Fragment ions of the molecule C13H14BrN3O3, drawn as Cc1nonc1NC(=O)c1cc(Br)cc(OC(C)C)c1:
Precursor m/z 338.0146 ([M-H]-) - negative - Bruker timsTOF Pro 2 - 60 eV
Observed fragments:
strong (>30%): 78.919 [Br-] 169.938
medium (5-30%): 237.935
weak (<5%): 223.937 237.949 [C9H5BrNO2-]
CCS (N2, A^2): 174.9
